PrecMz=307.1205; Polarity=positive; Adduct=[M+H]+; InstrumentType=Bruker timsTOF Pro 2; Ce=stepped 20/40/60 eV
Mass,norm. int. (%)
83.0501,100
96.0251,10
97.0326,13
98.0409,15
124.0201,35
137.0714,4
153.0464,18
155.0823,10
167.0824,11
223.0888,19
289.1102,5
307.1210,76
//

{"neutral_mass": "306.1128", "precursor_ion": "C14H16FN4O3+", "fragments": "223.0888 C11H12FN2O2+; 153.0464 C7H6FN2O+; 124.0201 C6H3FNO+; 98.0409 C5H5FN+; 83.0501 C5H7O+", "formula": "C14H15FN4O3", "rdbe": "9", "groups": "amide, pyridine, aryl fluoride", "smiles": "Cc1noc(C2OCCC2CNC(=O)c2ccncc2F)n1"}
